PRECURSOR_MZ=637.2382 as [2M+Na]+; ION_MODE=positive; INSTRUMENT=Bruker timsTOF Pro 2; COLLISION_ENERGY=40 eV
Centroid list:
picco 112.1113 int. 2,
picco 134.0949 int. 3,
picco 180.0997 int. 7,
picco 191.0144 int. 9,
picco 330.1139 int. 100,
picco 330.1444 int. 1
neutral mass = 307.1242
formula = C16H21NO3S
name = rac-2-{N-cyclohexyl-1-[(1R,2R)-2-(thiophen-3-yl)cyclopropyl]formamido}acetic acid
smiles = O=C(O)CN(C(=O)C1CC1c1ccsc1)C1CCCCC1
